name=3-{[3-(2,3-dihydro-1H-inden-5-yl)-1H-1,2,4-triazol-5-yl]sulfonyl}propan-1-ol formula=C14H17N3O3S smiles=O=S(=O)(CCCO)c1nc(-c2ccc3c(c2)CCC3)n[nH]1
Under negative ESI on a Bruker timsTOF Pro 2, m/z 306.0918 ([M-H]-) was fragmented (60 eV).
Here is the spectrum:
63.964 26; 66.010 100; 153.058 15; 184.089 35
CCS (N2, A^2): 176.2
